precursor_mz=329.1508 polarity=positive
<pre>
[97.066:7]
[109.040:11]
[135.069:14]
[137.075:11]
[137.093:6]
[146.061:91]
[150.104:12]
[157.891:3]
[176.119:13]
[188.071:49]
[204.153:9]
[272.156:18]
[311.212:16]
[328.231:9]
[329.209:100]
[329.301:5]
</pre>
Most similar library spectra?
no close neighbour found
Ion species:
[M+H-NH3]+
Top-ranked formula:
C18H23N3O4
Structure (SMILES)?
COCC1(C(N)=O)CCCN1C(=O)c1ccc2c(c1)CCN2C(C)=O
Instrument:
Bruker timsTOF Pro 2
Energy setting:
stepped 20/40/60 eV
Collision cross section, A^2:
185.4
